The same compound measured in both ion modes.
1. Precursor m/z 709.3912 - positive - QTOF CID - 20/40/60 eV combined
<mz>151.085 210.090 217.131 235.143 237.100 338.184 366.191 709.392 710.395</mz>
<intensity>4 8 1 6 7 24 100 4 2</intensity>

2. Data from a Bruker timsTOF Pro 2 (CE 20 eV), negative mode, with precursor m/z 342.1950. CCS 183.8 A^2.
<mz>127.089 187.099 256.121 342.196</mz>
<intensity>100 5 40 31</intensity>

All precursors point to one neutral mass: 343.2010 from 709.3912 as [2M+Na]+, 343.2023 from 342.1950 as [M-H]-.
Formula	C18H25N5O2
Fragments	from the [M-H]- precursor, 256.121 C13H14N5O-; 187.099 C10H11N4-
Smiles	CC(C)(O)CCn1nnc(C2(NC(=O)c3ccccc3)CCCC2)n1
